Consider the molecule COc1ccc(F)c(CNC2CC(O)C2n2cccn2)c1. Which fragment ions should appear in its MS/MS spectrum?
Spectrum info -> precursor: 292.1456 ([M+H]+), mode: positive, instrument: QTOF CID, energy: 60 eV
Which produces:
| m/z | rel. int. | ion |
|---|---|---|
| 81.045 | 4 | C4H5N2+ |
| 82.052 | 4 | C4H6N2+ |
| 83.029 | 53 | C5H4F+ |
| 89.039 | 6 | C7H5+ |
| 91.054 | 16 | C7H7+ |
| 95.029 | 8 | C6H4F+ |
| 96.037 | 51 | C6H5F+ |
| 109.045 | 100 | C7H6F+ |
| 111.057 | 3 |  |
| 124.032 | 10 |  |
| 139.056 | 37 | C8H8FO+ |
Ion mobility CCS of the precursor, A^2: 165.4
